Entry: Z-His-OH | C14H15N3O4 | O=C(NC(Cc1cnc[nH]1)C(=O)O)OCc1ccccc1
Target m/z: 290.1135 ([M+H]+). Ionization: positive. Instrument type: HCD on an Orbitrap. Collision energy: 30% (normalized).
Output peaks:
83.060,21 [C4H7N2+]
91.054,999 [C7H7+]
110.071,90 [C5H8N3+]
200.118,209 [C12H14N3+]
246.124,97 [C13H16N3O2+]
